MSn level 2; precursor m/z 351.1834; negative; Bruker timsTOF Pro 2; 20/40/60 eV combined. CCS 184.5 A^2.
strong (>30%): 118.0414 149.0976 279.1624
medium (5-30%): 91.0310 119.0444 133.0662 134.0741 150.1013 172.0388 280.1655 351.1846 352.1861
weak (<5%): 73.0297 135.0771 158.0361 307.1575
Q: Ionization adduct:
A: [M-H]-
Q: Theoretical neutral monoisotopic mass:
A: 352.1899
Q: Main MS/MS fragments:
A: 279.1624 C17H19N4-; 149.0976 C10H13O-; 118.0414 C6H4N3-
Q: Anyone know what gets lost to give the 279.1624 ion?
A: C3H4O2
Q: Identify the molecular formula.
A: C20H24N4O2
Q: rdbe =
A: 11
Q: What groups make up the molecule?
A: amide; benzene ring; pyridine
Q: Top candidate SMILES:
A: CC(Oc1cccc(C(C)(C)C)c1)C(=O)NCc1nnc2ccccn12
